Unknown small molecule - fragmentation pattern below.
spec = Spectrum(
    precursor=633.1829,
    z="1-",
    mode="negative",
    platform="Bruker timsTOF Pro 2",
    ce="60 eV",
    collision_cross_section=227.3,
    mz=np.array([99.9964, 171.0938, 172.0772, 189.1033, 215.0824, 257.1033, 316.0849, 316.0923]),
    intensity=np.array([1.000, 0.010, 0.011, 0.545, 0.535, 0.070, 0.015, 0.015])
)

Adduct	[2M-H]-
Formula	C14H15N5O2S
Smiles	O=C(Nc1nncs1)NC(CO)Cc1c[nH]c2ccccc12
